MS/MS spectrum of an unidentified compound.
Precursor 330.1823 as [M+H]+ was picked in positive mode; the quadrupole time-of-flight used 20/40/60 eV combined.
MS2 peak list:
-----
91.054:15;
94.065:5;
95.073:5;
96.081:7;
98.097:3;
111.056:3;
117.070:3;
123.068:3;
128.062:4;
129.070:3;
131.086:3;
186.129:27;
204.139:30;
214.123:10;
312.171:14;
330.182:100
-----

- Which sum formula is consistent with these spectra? C18H23N3O3
- Propose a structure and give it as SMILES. Cc1cc(NC(=O)CN2CCCC(CO)(c3ccccc3)C2)no1
